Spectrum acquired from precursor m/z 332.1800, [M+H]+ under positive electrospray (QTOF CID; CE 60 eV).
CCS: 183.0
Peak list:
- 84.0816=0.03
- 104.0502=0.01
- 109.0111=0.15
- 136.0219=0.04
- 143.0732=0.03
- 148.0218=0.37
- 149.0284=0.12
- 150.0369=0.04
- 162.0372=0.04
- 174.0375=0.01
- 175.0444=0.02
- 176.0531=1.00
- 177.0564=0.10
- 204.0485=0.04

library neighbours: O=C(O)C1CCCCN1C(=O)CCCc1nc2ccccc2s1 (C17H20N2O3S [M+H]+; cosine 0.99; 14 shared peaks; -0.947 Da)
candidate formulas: C13H28F2NO4P (+1.0 ppm), C18H25N3OS (+2.7 ppm), C12H27F2N3O3S (-4.2 ppm); 35 CHNOPSFCl formulas within 10 ppm
formula: C18H25N3OS
groups: amide; tertiary amine; benzene ring; piperidine; thiazole
smiles: CN(C)C1CCN(C(=O)CCCc2nc3ccccc3s2)CC1
